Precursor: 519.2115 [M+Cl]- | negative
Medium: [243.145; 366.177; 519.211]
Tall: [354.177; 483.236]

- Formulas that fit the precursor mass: C25H39ClFN2O2P (-0.1 ppm), C19H33ClN10O3 (-1.0 ppm), C26H41ClO4S (+1.4 ppm), C24H32N6O5 (-2.7 ppm); 95 CHNOPSFCl formulas within 5 ppm
- Elemental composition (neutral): C24H32N6O5
- So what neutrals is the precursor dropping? ClH (hydrogen chloride) to 483.236
- Annotation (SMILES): CC1NC(=O)C(Cc2c[nH]c3ccccc23)NC(=O)C(C)NC(=O)C(C(C)C)NC(=O)CNC1=O
- Name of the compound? Segetalin b
- Which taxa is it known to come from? Gypsophila vaccaria
- MS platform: Orbitrap ID-X
- Energy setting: NCE 30
